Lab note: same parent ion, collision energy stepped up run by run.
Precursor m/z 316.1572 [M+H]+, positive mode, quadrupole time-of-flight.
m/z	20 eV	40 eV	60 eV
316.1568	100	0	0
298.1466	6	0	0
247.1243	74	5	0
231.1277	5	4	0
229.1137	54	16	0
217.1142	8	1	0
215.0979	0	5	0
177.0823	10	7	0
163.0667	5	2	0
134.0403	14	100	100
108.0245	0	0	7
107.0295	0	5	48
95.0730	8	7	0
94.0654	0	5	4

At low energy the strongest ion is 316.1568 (C16H19FN5O+), but at high energy 134.0403 (C8H5FN+) outgrows it.
What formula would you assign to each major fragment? 247.1243 C14H16FN2O+; 229.1137 C14H14FN2+; 177.0823 C10H10FN2+; 134.0403 C8H5FN+; 107.0295 C7H4F+
What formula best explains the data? C16H18FN5O
Identified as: 2-fluoro-4-({3-hydroxy-3-[(1H-1,2,3-triazol-1-yl)methyl]piperidin-1-yl}methyl)benzonitrile
Structure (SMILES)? N#Cc1ccc(CN2CCCC(O)(Cn3ccnn3)C2)cc1F
